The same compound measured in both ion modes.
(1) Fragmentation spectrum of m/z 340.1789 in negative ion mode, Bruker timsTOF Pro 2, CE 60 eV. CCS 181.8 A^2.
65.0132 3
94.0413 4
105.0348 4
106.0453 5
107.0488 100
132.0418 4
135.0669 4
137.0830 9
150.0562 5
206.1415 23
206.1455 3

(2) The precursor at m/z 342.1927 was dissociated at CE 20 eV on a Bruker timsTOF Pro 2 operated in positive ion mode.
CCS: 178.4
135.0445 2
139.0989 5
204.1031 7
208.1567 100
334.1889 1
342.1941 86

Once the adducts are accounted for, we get 341.1862 from 340.1789 as [M-H]-, 341.1854 from 342.1927 as [M+H]+.
FORMULA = C18H23N5O2
FRAGMENTS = from the [M-H]- precursor, 206.1455 C12H18N2O-, 106.0453 C7H6O-, 105.0348 C7H5O-, 94.0413 C4H4N3-
SMILES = Cc1ccc(C(=O)N2CCC(N(C)Cc3nccc(N)n3)C2)c(O)c1
